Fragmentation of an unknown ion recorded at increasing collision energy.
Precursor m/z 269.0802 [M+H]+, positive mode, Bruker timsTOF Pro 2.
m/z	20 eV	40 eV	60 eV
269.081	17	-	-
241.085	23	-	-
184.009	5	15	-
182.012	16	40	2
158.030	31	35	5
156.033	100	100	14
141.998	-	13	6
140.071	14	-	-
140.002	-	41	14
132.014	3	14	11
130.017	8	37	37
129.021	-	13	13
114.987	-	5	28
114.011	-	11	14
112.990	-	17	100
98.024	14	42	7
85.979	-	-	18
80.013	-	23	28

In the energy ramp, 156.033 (C6H7ClN3+) starts as the base peak and 112.990 (C4H2ClN2+) ends as it.
- Which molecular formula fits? C11H13ClN4O2
- Identify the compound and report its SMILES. CC(C)N1C(=O)CC(Nc2ncc(Cl)cn2)C1=O
